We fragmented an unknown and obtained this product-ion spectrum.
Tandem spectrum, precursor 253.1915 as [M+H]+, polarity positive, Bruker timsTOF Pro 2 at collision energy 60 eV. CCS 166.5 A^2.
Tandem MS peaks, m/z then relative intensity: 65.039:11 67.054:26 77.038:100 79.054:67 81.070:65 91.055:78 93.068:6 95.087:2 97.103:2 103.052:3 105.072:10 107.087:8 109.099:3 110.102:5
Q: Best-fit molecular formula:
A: C14H24N2O2
Q: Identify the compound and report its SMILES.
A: O=C(NC1CC1)NC1CCC2(CCOCC2)CC1
